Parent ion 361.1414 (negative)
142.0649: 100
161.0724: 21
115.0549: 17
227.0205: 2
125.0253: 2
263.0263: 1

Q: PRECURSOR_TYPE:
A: [M-H]-
Q: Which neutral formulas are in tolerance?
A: C18H28ClFO2S (+1.2 ppm), C19H18N6O2 (-1.2 ppm), C13H22F4N2O5 (+6.1 ppm), C13H28F2N2O3S2 (-6.3 ppm); 88 CHNOPSFCl formulas within 10 ppm
Q: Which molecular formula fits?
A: C19H18N6O2
Q: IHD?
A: 14
Q: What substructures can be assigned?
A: amide, urea, benzene ring
Q: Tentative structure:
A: NC(=O)Nc1cccc(C(=O)N2CC(n3cc(-c4ccccc4)nn3)C2)c1
Q: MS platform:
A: Bruker timsTOF Pro 2
Q: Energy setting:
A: 40 eV
Q: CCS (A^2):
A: 186.0
